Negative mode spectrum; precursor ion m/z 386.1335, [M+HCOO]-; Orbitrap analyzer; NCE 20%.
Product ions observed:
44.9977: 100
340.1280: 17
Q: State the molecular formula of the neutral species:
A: C16H18F3N3O2
Q: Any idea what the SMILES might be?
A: O=C(C1CCC(=O)N1)N1CCN(c2ccc(C(F)(F)F)cc2)CC1
